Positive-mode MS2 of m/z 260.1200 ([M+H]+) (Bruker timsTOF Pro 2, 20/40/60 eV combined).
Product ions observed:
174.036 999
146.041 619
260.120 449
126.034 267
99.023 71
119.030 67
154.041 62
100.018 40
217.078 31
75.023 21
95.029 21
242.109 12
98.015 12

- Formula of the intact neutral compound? C14H14FN3O
- Molecular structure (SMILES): O=C(c1cc(F)cc2cccnc12)N1CCNCC1
